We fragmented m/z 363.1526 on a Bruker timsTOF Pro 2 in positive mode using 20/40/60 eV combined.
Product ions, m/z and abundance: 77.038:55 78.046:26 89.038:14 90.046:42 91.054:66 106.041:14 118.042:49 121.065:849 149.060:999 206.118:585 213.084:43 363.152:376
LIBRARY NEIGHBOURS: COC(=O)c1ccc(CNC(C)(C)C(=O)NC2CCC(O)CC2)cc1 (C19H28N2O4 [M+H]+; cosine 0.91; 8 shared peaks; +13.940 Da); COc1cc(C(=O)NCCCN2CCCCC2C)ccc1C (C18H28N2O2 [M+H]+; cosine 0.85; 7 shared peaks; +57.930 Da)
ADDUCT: [M+H]+
CANDIDATE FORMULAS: C19H23FN2O2S (-3.0 ppm), C19H20F2N2O3 (+3.1 ppm), C16H27ClN2O3S (+6.2 ppm), C19H23ClF4 (+8.0 ppm), C14H19ClN10 (-8.1 ppm); 92 CHNOPSFCl formulas within 10 ppm
FORMULA: C19H20F2N2O3
PRECURSOR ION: C19H21F2N2O3+
FRAGMENTS: 206.118 C12H16NO2+; 149.060 C9H9O2+; 121.065 C8H9O+
RDBE: 10
SMILES: CCN(CC(=O)Nc1c(F)cccc1F)Cc1ccc(C(=O)OC)cc1
